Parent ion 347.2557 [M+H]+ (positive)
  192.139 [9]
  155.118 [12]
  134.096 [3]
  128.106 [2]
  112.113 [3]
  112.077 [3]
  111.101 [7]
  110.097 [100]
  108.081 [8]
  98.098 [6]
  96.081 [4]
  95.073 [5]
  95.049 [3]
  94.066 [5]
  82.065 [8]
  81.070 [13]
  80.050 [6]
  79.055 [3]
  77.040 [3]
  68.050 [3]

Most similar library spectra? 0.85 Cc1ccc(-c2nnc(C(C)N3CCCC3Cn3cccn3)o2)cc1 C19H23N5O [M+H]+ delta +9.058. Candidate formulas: C18H30N6O (+0.9 ppm), C15H31FN6O2 (-2.4 ppm), C17H35ClN4O (-4.4 ppm), C13H30F4N6 (+4.7 ppm), C17H34N2O5 (+4.8 ppm); 14 CHNOPSFCl formulas within 10 ppm. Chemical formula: C18H30N6O. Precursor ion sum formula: C18H31N6O+. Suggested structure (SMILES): CC1CCC(NC(=O)C23CCCN(CC2)C3)CN1Cc1cnnn1C. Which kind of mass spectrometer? Bruker timsTOF Pro 2. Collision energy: 60 eV. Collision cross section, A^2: 181.0.
